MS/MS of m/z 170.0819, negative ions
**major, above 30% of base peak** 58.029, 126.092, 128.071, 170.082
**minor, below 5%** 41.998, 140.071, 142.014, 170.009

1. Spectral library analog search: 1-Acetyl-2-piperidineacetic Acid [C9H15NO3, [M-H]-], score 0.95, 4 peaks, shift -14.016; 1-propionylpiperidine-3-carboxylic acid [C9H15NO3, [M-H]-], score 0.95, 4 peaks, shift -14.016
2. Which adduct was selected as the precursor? [M-H]-
3. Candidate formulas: C8H13NO3 (-2.1 ppm)
4. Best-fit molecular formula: C8H13NO3
5. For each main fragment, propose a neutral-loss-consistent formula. 128.071 C6H10NO2-, 126.092 C7H12NO-, 58.029 C2H4NO-, 41.998 CNO-
6. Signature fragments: 41.998 = cyanate
7. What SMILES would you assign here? C1CN(C(C)=O)CC1(C)C(=O)O
8. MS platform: Orbitrap ID-X
9. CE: NCE 20
